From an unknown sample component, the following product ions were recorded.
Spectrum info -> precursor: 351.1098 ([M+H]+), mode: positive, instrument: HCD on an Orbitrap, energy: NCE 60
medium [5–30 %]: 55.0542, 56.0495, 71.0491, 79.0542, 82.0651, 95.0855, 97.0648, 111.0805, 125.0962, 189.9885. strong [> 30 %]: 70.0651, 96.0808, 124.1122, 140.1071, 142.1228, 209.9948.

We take [M+H]+, so the intact neutral weighs 351.1098 - 1.0073 = 350.1025 Da.
At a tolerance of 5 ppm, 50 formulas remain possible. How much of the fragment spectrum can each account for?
C13H17F3N4O2S +0.3 ppm, 100%
C11H20ClN6O3P +0.6 ppm, 100%
C14H21F2N2O2PS -1.2 ppm, 100%
C15H21ClF2N2OS -1.7 ppm, 100%
C16H16F2N4OS +3.5 ppm, 100%
Fragment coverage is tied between C13H17F3N4O2S and C11H20ClN6O3P; the assignment is C13H17F3N4O2S (+0.3 ppm, RDBE 6).
Going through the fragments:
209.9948 C5H3F3N3OS+, loss of C8H15NO
142.1228 C8H16NO+, loss of C5H2F3N3OS
140.1071 C8H14NO+, loss of C5H4F3N3OS
124.1122 C8H14N+, loss of C5H4F3N3O2S
96.0808 C6H10N+, loss of C7H8F3N3O2S
71.0491 C4H7O+, loss of C9H11F3N4OS
70.0651 C4H8N+, loss of C9H10F3N3O2S; pyrrolinium (proline/pyrrolidine immonium)
Observed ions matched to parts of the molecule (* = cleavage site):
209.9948 *C(=O)Nc1nnc(CC(F)(F)F)s1
142.1228 *N1CCCC1C1CCCO1
140.1071 *N1CCCC1C1CCCO1
71.0491 *C1CCCO1
Formula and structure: C13H17F3N4O2S; O=C(Nc1nnc(CC(F)(F)F)s1)N1CCCC1C1CCCO1
